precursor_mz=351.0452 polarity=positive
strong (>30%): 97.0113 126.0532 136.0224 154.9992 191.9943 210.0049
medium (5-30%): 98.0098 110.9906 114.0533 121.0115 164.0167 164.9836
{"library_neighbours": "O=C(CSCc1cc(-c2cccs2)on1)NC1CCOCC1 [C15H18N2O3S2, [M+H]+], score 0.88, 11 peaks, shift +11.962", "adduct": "[M+H]+", "candidate_formulas": "C13H5F3N6O3 (+1.1 ppm), C12H16Cl2N4O2S (+2.3 ppm), C13H13F3N2O2S2 (+2.5 ppm), C11H10F3N4O4P (-3.6 ppm), C15H11F5O2S (-5.9 ppm); 138 CHNOPSFCl formulas within 10 ppm", "formula": "C13H13F3N2O2S2", "fragments": "164.0167 C8H6NOS+; 126.0532 C4H7F3N+; 114.0533 C3H7F3N+", "smiles": "CN(CC(F)(F)F)C(=O)CSCc1cc(-c2cccs2)on1", "instrument": "Bruker timsTOF Pro 2", "collision_energy": "40 eV", "ccs": "173.0"}
